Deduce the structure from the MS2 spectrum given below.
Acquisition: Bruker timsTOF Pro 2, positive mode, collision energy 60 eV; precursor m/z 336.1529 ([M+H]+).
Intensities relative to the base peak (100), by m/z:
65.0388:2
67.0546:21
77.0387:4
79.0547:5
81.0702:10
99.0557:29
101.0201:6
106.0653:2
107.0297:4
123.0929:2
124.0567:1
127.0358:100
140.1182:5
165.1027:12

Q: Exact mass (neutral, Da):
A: 335.1445
Q: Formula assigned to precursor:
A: C17H20F2N3O2+
Q: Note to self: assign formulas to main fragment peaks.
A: 165.1027 C9H13N2O+, 140.1182 C7H14N3+, 127.0358 C7H5F2+, 99.0557 C4H7N2O+, 81.0702 C6H9+, 79.0547 C6H7+, 77.0387 C6H5+, 67.0546 C5H7+
Q: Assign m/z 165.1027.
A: C9H13N2O+
Q: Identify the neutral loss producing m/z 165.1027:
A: C8H7F2NO
Q: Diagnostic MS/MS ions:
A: 77.0387 = phenyl
Q: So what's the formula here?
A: C17H19F2N3O2
Q: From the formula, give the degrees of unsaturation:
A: 9
Q: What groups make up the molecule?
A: amide, benzene ring, aryl fluoride
Q: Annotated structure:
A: c1(F)cccc(F)c1CC(=O)NC1CCC(Cc2nnc(C)o2)C1
